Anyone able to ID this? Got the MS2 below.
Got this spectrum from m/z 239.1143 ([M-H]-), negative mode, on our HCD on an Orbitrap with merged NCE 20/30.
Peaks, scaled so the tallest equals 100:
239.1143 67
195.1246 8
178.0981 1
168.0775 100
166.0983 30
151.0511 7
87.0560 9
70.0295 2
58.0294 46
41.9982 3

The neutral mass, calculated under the [M-H]- assumption, is 239.1143 + 1.0073 = 240.1216 Da.
The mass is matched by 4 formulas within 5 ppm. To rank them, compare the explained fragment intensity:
C10H16N4O3 -2.8 ppm, 100%
C8H18F2N4S -1.9 ppm, 0%
C9H20O7 +2.8 ppm, 0%
In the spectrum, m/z 168.0775 is attributed to C7H10N3O2- from C10H16N4O3, which C9H20O7 cannot reproduce.
Selected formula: C10H16N4O3 (error -2.8 ppm, RDBE 5).
The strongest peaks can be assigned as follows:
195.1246 C9H15N4O-, loss of carbon dioxide (CO2)
168.0775 C7H10N3O2-, loss of C3H5NO
166.0983 C8H12N3O-, loss of C2H3NO2
87.0560 C3H7N2O-, loss of C7H8N2O2
58.0294 C2H4NO-, loss of C8H11N3O2
The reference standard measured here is Anserine, C10H16N4O3, O=C(CCN)NC(Cc1cncn1C)C(=O)O.
Biosynthetic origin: Amino acids and Peptides / Small peptides
Known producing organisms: Pyropia yezoensis, Caenorhabditis elegans
